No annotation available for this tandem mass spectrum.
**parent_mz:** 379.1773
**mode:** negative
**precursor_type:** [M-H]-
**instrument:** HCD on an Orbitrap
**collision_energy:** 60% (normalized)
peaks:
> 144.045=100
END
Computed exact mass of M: 380.1848
Write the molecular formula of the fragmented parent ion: C21H23N4O3-
Fragment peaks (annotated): 144.045 C9H6NO-
Proposed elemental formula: C21H24N4O3
Hydrogen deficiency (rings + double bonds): 12
SMILES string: COc1ccc2[nH]cc(CC(=O)N3CCN(C(=O)c4cccn4C)CC3)c2c1
